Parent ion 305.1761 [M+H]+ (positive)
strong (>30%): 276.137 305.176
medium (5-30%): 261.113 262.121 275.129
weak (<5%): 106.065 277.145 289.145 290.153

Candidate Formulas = C19H20N4 (+0.1 ppm), C16H29FS2 (-2.1 ppm), C18H24O4 (+4.5 ppm), C8H23ClF2N8 (-4.6 ppm); 9 CHNOPSFCl formulas within 5 ppm
Formula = C19H20N4
Smiles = CCCc1nc2c(C)cc(-c3nc4ccccc4n3C)cc2[nH]1
Instrument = Orbitrap ID-X
Collision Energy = 60% (normalized)
